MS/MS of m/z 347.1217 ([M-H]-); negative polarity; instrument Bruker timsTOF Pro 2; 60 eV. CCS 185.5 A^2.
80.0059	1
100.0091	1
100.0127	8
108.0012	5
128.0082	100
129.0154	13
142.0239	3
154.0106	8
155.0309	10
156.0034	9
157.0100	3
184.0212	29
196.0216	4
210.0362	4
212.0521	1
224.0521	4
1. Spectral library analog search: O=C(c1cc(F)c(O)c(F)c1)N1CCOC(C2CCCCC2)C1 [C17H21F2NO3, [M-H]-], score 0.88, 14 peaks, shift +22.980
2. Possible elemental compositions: C18H18F2N2O3 (+1.2 ppm), C13H24F3O5P (-6.8 ppm), C14H24ClF3O4 (-7.3 ppm); 84 CHNOPSFCl formulas within 10 ppm
3. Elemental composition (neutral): C18H18F2N2O3
4. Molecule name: 3,5-difluoro-4-hydroxy-N-[(oxolan-2-yl)methyl]-N-[(pyridin-4-yl)methyl]benzamide
5. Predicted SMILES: O=C(c1cc(F)c(O)c(F)c1)N(Cc1ccncc1)CC1CCCO1
